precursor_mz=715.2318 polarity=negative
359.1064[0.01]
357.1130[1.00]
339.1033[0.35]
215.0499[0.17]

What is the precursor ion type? [2M-H]-
Which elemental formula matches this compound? C15H22N2O6S
Which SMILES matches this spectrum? CN(C)S(=O)(=O)c1ccc(O)c(NC(=O)CC(C)(C)CC(=O)O)c1
Instrument: Bruker timsTOF Pro 2
Energy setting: 40 eV
Collision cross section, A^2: 257.4
